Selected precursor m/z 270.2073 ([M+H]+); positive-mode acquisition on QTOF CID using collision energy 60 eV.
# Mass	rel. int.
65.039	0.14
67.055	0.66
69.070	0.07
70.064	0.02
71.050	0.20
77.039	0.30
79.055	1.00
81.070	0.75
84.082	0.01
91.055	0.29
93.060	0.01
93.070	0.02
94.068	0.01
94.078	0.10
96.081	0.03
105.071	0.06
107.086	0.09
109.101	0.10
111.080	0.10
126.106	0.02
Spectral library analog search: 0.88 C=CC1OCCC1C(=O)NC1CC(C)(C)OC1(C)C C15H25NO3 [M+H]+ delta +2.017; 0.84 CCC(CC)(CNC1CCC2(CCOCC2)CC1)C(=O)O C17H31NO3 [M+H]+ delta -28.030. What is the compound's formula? C15H27NO3. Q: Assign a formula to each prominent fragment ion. 81.070 C6H9+, 79.055 C6H7+, 67.055 C5H7+. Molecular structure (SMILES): COC1C(C)(C)C(NC(=O)CC2CCCO2)C1(C)C.
